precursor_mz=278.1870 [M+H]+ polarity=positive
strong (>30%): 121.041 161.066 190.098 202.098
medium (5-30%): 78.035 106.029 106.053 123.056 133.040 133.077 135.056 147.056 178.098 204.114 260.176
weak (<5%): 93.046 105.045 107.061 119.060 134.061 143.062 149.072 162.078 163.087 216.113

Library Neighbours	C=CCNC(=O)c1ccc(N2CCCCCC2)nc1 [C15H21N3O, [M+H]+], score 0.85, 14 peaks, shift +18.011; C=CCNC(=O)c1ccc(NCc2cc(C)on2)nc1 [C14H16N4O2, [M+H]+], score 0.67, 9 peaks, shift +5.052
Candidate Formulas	C12H24FN3O3 (-1.6 ppm), C15H23N3O2 (+2.5 ppm), C12H27N3O2S (-9.6 ppm); 8 CHNOPSFCl formulas within 10 ppm
Formula	C15H23N3O2
Precursor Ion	C15H24N3O2+
Fragments	202.098 C11H12N3O+; 190.098 C10H12N3O+; 135.056 C7H7N2O+; 133.040 C7H5N2O+; 121.041 C6H5N2O+
Groups	amide; alcohol; pyridine
Smiles	C=CCNC(=O)c1ccc(NCC(O)CC(C)C)nc1
Name	6-[(2-hydroxy-4-methylpentyl)amino]-N-(prop-2-en-1-yl)pyridine-3-carboxamide
Instrument	Bruker timsTOF Pro 2
Collision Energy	40 eV
Ccs	175.7
